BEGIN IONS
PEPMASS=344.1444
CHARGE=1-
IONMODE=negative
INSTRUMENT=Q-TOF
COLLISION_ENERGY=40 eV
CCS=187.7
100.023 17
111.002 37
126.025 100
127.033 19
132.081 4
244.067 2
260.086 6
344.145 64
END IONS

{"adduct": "[M-H]-", "neutral_mass": "345.1511", "candidate_formulas": "C18H23N3O2S (+1.7 ppm), C12H26Cl2FN5O (+5.3 ppm), C13H23F4N3OS (+5.4 ppm); 58 CHNOPSFCl formulas within 10 ppm", "formula": "C18H23N3O2S", "fragments": "260.086 C13H14N3OS-, 132.081 C9H10N-, 127.033 C5H7N2S-, 126.025 C5H6N2S-, 111.002 C4H3N2S-, 100.023 C4H6NS-", "smiles": "CCc1ncsc1NC(=O)C(c1ccccc1)N1CCC(O)CC1"}
